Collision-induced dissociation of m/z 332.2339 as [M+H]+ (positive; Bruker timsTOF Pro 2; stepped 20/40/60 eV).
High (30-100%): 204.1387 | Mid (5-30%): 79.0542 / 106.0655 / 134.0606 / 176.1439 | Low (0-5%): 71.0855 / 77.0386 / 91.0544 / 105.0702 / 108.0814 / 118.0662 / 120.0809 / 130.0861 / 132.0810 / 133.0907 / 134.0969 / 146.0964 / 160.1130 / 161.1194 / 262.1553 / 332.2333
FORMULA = C19H29N3O2
SMILES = Cc1c(NC(C)C(C)C)cccc1C(=O)NC1CCC(=O)N(C)C1
